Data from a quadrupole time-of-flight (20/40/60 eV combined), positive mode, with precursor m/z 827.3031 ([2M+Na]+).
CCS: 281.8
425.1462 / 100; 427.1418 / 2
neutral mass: 402.1555
formula: C22H21F3N2O2
